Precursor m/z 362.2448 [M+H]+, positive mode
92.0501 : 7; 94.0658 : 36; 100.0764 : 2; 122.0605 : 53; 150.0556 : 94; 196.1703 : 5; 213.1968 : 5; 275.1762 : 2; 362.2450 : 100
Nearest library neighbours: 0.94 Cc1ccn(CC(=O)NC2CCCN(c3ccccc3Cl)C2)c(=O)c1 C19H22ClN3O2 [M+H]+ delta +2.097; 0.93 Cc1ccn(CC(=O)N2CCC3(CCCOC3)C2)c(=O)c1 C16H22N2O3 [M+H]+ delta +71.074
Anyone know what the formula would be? C20H31N3O3
Formula, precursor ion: C20H32N3O3+
Are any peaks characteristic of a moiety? 100.0764 = methylene-morpholinium
Which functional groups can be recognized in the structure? amide, tertiary amine, pyridine, morpholine
Canonical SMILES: Cc1ccn(CC(=O)NCC2(CN3CCOCC3)CCCCC2)c(=O)c1
Which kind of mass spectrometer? Bruker timsTOF Pro 2
Which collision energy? stepped 20/40/60 eV
CCS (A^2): 183.2
